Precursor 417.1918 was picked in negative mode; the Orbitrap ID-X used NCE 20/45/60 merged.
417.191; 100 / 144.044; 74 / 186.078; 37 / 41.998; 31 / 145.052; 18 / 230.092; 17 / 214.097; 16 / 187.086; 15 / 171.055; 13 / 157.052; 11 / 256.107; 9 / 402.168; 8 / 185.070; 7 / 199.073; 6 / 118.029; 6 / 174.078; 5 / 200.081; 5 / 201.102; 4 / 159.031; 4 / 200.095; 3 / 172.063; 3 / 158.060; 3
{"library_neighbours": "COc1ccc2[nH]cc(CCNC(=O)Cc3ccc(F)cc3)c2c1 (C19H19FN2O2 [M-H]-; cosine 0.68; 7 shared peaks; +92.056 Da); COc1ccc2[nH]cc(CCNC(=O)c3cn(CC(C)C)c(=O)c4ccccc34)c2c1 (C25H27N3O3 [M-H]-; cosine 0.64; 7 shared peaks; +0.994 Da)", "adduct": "[M-H]-", "candidate_formulas": "C12H26F4N10S (-1.9 ppm), C24H31FO3S (+3.1 ppm), C24H26N4O3 (-3.4 ppm), C13H31FN6O6S (-4.6 ppm); 60 CHNOPSFCl formulas within 5 ppm", "formula": "C24H26N4O3", "fragments": "230.092 C12H12N3O2-; 214.097 C12H12N3O-; 187.086 C11H11N2O-; 186.078 C11H10N2O-; 41.998 CNO-", "smiles": "COc1ccc(-c2n[nH]c(C)c2CC(=O)NCCc2c[nH]c3ccc(OC)cc23)cc1"}
